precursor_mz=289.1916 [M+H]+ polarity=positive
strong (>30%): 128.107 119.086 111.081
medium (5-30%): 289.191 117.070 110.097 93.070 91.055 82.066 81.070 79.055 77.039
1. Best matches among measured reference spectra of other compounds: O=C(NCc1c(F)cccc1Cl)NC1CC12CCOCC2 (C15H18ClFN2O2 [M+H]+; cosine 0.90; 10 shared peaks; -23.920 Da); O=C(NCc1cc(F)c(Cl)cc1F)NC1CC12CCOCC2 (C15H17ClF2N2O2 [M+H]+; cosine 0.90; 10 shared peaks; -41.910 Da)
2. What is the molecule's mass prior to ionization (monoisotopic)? 288.1838
3. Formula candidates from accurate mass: C17H24N2O2 (+1.9 ppm), C14H25FN2O3 (-2.1 ppm), C15H29O3P (-3.8 ppm), C10H21FN8O (+7.2 ppm); 10 CHNOPSFCl formulas within 10 ppm
4. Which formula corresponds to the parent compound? C17H24N2O2
5. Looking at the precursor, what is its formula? C17H25N2O2+
6. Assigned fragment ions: 128.107 C7H14NO+, 119.086 C9H11+, 111.081 C7H11O+, 91.055 C7H7+, 81.070 C6H9+
7. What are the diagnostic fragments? 91.055 = benzyl/tropylium, 77.039 = phenyl
8. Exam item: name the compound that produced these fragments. 1-[(2,4-dimethylphenyl)methyl]-3-{6-oxaspiro[2.5]octan-1-yl}urea
9. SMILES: Cc1ccc(CNC(=O)NC2CC23CCOCC3)c(C)c1
10. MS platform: Bruker timsTOF Pro 2
11. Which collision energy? stepped 20/40/60 eV
12. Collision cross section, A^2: 168.3
